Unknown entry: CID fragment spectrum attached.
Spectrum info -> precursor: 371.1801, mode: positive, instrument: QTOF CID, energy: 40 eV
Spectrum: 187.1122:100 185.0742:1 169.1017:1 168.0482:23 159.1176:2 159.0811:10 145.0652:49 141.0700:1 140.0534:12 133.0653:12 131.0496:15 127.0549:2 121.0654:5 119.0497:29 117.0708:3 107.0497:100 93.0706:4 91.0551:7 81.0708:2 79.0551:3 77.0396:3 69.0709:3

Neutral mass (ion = [M+H]+): 371.1801 - 1.0073 = 370.1728 Da.
formula_candidates=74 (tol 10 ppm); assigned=C21H26N2O2S; error=+3.6 ppm; rdbe=10
Breaking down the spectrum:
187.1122 C13H15O+, loss of C8H12N2OS
168.0482 C8H10NOS+, loss of C13H17NO
145.0652 C10H9O+, loss of C11H18N2OS
140.0534 C7H10NS+, loss of C14H17NO2
131.0496 C9H7O+, loss of C12H20N2OS
119.0497 C8H7O+, loss of C13H20N2OS
107.0497 C7H7O+, loss of C14H20N2OS
Q: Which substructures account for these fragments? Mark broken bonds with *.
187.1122 *C1CC2(CCCC2)Oc2ccccc21
168.0482 *C(=O)CCCc1csc(C)n1
140.0534 *CCCc1csc(C)n1
Structure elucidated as Cc1nc(CCCC(=O)NC2CC3(CCCC3)Oc3ccccc32)cs1; its formula is C21H26N2O2S.
